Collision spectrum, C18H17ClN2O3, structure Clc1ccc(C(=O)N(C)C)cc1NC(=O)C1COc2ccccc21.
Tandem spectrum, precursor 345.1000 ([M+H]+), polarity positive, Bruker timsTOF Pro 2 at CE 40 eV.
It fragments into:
+++ >30% | 91.0546 [C7H7+] 119.0495 [C8H7O+] 146.0239 [C8H4NO2+]
++ 5-30% | 72.0450 [C3H6NO+] 118.0293 [C7H4NO+] 154.0058 [C7H5ClNO+] 179.9856 [C8H3ClNO2+] 182.0006 [C8H5ClNO2+] 199.0634 [C9H12ClN2O+] 209.0833 [C11H14ClN2+] 264.0661 [C16H10NO3+] 300.0431 [C16H11ClNO3+]
+ <5% | 126.0107 [C6H5ClN+] 191.0807 [C10H11N2O2+] 211.0633 [C10H12ClN2O+] 236.0705 [C15H10NO2+]
CCS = 182.7
